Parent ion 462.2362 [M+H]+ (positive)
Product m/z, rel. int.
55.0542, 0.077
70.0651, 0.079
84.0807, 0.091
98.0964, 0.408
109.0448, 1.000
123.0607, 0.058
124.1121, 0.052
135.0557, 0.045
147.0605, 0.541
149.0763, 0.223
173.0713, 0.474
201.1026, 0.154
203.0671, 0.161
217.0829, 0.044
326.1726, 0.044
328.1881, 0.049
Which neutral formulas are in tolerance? C21H36ClN3O6 (-0.7 ppm), C12H29F6N9O3 (-1.8 ppm), C28H29F2N3O (+2.3 ppm), C19H36Cl2F3N5 (-2.3 ppm), C14H33ClFN9O5 (+2.6 ppm); 71 CHNOPSFCl formulas within 5 ppm. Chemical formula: C28H29F2N3O. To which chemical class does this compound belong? Benzene and substituted derivatives / Diphenylmethanes. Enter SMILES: O=c1[nH]c2ccccc2n1C1CCN(CCCC(c2ccc(F)cc2)c2ccc(F)cc2)CC1. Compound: pimozide. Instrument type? Orbitrap ID-X. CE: NCE 60%.
